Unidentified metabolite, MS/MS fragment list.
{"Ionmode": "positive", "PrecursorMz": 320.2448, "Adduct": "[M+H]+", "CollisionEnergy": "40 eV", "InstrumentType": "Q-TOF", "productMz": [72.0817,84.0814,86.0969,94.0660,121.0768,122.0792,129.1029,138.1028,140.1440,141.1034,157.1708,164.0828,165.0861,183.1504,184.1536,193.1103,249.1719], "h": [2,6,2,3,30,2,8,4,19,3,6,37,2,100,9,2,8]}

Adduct [M+H]+ -> M = 320.2448 - 1.0073 = 319.2375 Da
Candidates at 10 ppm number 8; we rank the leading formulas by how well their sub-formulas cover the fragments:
C17H29N5O +1.0 ppm, 92%
C15H34N3O2P -4.2 ppm, 61%
C14H30FN5O2 -2.6 ppm, 60%
The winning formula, C17H29N5O, shows a +1.0 ppm deviation and RDBE 6.
Assigned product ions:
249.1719 C13H21N4O+, loss of pyrrolidine (C4H9N)
183.1504 C10H19N2O+, loss of C7H11N3
164.0828 C8H10N3O+, loss of C9H20N2
140.1440 C9H18N+, loss of C8H12N4O
129.1029 C6H13N2O+, loss of C11H17N3
121.0768 C7H9N2+, loss of C10H21N3O
84.0814 C5H10N+, loss of C12H20N4O
Matched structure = 1-[2,2-dimethyl-3-(pyrrolidin-1-yl)propyl]-3-(4,5,6,7-tetrahydro-1H-1,3-benzodiazol-5-yl)urea, C17H29N5O, CC(C)(CNC(=O)NC1CCc2[nH]cnc2C1)CN1CCCC1
